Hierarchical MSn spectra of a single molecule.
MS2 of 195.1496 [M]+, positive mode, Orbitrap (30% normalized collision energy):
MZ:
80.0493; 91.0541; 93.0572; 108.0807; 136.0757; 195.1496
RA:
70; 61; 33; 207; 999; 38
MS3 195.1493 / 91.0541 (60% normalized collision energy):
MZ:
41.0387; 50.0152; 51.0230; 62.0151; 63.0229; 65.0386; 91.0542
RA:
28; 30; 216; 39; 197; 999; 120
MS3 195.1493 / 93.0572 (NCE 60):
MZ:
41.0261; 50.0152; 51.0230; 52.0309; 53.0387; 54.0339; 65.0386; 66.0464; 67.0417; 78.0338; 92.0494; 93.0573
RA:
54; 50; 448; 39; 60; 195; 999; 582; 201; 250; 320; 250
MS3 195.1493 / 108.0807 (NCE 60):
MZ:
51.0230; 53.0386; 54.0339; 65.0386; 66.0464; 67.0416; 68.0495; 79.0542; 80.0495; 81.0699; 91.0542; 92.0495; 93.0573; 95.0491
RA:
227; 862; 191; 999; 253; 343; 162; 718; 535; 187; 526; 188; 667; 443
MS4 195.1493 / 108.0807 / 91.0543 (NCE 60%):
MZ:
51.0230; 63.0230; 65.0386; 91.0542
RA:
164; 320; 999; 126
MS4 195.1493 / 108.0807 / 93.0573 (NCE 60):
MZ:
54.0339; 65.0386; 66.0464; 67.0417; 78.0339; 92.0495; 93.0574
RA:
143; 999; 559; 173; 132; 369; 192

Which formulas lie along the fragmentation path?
C11H19N2O+, minus C4H12N2O gives C7H7+
C11H19N2O+, minus C5H12NO gives C6H7N+
C11H19N2O+, minus C4H9NO gives C7H10N+, minus H3N gives C7H7+
C11H19N2O+, minus C4H9NO gives C7H10N+, minus CH3 gives C6H7N+
- Which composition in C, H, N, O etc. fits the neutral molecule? C11H19N2O+
- Classification: Pyrrolidines / N-alkylpyrrolidines
- Compound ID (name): Oxotremorine M
- Which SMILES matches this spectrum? C[N+](C)(C)CC#CCN1CCCC1=O
